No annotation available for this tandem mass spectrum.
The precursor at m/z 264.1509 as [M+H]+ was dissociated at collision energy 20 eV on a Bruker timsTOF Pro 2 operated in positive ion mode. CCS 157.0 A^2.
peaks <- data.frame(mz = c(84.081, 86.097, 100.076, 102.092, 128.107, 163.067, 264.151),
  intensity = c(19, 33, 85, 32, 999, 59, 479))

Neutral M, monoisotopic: 263.1434. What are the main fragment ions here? 163.067 C9H8FN2+, 128.107 C7H14NO+, 102.092 C5H12NO+, 100.076 C5H10NO+, 86.097 C5H12N+. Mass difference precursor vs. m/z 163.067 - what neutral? C5H11NO. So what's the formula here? C14H18FN3O. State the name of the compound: 5-fluoro-2-{[2-(1,4-oxazepan-4-yl)ethyl]amino}benzonitrile. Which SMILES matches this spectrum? c1(F)ccc(NCCN2CCCOCC2)c(C#N)c1.
